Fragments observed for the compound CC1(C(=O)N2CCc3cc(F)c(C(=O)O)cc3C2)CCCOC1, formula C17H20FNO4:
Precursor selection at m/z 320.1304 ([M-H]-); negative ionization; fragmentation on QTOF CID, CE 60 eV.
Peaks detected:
[101.040,999] C8H5-
[103.055,53] C8H7-
[113.060,50] C6H9O2-
[121.045,151] C8H6F-
[128.051,86] C9H6N-
[129.058,53] C9H7N-
[130.065,71] C9H8N-
[148.056,31] C9H7FN-
[156.045,27] C10H6NO-
[157.052,40]
[196.077,56] C13H10NO-
[198.092,30] C13H12NO-
[206.118,66]
[210.093,20] C11H13FNO2-
[256.135,334]
CCS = 185.5
